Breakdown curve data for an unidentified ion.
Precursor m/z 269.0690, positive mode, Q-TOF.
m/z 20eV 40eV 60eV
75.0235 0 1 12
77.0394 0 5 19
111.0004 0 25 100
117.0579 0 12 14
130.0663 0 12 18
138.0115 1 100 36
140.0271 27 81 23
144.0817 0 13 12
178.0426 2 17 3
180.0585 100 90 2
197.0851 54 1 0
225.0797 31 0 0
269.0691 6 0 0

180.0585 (C10H11ClN+) is most intense at low collision energy but is overtaken by 111.0004 (C6H4Cl+) at high collision energy.
Question: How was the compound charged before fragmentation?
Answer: [M+H]+
Question: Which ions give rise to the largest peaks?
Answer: 225.0797 C11H14ClN2O+; 197.0851 C10H14ClN2+; 180.0585 C10H11ClN+; 178.0426 C10H9ClN+; 144.0817 C10H10N+; 140.0271 C7H7ClN+; 138.0115 C7H5ClN+; 130.0663 C9H8N+
Question: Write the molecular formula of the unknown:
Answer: C12H13ClN2O3
Question: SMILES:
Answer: O=C(O)C(=O)NC1CCN(c2ccccc2Cl)C1
